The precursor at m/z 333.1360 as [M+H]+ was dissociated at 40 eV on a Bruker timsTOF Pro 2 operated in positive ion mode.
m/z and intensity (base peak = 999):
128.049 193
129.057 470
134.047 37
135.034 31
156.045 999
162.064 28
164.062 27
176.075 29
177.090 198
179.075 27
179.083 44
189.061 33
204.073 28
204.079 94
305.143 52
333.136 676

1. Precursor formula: C19H17N4O2+
2. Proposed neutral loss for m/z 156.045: C9H11N3O
3. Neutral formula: C19H16N4O2
4. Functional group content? amide; aniline nitrogen; benzene ring; pyridine
5. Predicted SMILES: CN(C)c1nc2cc(NC(=O)c3ccc4ncccc4c3)ccc2o1
